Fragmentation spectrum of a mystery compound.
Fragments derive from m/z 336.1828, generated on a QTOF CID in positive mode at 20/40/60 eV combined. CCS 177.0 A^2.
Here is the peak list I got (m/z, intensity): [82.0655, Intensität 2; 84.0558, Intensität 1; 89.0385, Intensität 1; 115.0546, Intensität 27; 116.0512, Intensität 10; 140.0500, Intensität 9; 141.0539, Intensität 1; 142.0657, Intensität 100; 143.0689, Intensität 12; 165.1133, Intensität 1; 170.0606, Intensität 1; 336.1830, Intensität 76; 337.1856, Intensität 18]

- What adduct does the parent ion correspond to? [M+H]+
- Formula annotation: C19H21N5O
- Tentative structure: Cc1cc(C(=O)N2CCC(c3nncn3C)CC2)nc2ccccc12
